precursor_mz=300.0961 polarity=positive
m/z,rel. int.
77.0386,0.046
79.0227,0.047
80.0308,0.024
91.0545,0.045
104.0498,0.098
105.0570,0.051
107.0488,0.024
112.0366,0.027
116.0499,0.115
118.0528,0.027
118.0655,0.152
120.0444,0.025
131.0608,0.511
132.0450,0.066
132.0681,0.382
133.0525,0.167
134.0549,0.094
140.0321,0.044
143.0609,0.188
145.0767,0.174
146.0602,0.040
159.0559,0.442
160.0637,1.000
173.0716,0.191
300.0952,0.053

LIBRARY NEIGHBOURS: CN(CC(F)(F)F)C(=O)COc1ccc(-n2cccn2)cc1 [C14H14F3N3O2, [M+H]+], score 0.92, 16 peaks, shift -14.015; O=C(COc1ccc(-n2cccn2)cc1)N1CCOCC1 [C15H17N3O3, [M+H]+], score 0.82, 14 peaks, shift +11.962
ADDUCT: [M+H]+
NEUTRAL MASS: 299.0882
CANDIDATE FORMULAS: C13H12F3N3O2 (+2.2 ppm), C11H17F3NO3P (-3.3 ppm), C8H15F2N5O3S (+8.2 ppm), C10H16F3N3O2S (-9.1 ppm); 39 CHNOPSFCl formulas within 10 ppm
FORMULA: C13H12F3N3O2
SMILES: O=C(COc1ccc(-n2cccn2)cc1)NCC(F)(F)F
INSTRUMENT: Bruker timsTOF Pro 2
COLLISION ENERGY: 40 eV
CCS: 165.2
